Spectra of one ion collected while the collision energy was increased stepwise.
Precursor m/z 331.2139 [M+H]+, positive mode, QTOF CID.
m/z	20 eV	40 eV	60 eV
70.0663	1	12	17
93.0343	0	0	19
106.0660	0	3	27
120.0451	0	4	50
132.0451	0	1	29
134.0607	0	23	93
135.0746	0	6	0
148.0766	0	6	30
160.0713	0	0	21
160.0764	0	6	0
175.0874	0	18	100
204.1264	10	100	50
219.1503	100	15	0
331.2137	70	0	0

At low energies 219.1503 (C13H19N2O+) dominates the spectrum; 175.0874 (C10H11N2O+) does so at high energies.
Fragments: 219.1503 C13H19N2O+; 204.1264 C12H16N2O+; 175.0874 C10H11N2O+; 148.0766 C9H10NO+; 134.0607 C8H8NO+; 132.0451 C8H6NO+; 120.0451 C7H6NO+; 106.0660 C7H8N+
Formula: C18H26N4O2
Smiles: CCOc1ccccc1N1CCN(Cc2noc(C(C)C)n2)CC1
